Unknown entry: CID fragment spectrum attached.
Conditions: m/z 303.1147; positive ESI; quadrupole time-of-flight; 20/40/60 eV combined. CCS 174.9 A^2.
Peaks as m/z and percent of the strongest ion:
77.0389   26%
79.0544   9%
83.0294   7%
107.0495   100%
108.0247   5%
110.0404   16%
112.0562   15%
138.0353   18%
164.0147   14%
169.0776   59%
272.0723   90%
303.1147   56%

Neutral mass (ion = [M+H]+): 303.1147 - 1.0073 = 302.1074 Da.
Elemental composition C16H15FN2O3 (+2.5 ppm, RDBE 10), picked from 50 formulas within 10 ppm.
Interpretation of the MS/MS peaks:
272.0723 C15H11FNO3+, loss of methylamine (CH5N)
169.0776 C8H10FN2O+, loss of C8H6O2
138.0353 C7H5FNO+, loss of C9H11NO2
112.0562 C6H7FN+, loss of C10H9NO3
110.0404 C6H5FN+, loss of C10H11NO3
107.0495 C7H7O+, loss of C9H9FN2O2
77.0389 C6H5+, loss of C10H11FN2O3; phenyl
Q: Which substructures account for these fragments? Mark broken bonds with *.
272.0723 *C(=O)c1cc(NC(=O)Cc2cccc(O)c2)ccc1F
169.0776 *Nc1ccc(F)c(C(=O)NC)c1
112.0562 *Nc1ccc(F)c(*)c1
110.0404 *Nc1ccc(F)c(*)c1
ID: CNC(=O)c1cc(NC(=O)Cc2cccc(O)c2)ccc1F  FORMULA: C16H15FN2O3
